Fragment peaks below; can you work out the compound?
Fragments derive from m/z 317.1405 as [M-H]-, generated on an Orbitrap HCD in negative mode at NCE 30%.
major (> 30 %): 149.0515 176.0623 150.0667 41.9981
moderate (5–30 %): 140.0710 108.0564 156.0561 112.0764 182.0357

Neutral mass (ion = [M-H]-): 317.1405 + 1.0073 = 318.1478 Da.
Even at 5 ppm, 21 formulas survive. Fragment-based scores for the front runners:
C9H16F2N10O +0.4 ppm, 88%
C19H18N4O -0.9 ppm, 63%
C11H22N6O3S +1.2 ppm, 94%
C12H15FN10 +4.0 ppm, 64%
C16H19FN4O2 -4.5 ppm, 100%
best_formula=C16H19FN4O2 ppm_error=-4.5 rdbe=9
Identify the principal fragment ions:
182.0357 C10H4N3O-, loss of C6H14FNO
176.0623 C9H7FN3-, loss of C7H11NO2
156.0561 C9H6N3-, loss of C7H12FNO2
150.0667 C7H8N3O-, loss of C9H10FNO
140.0710 C7H10NO2-, loss of C9H8FN3
112.0764 C6H10NO-, loss of C10H8FN3O
41.9981 CNO-, loss of C15H18FN3O; cyanate
Solution: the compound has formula C16H19FN4O2 and SMILES O=C(Nc1cnn(-c2ccccc2F)c1)NC1CCC(O)CC1.
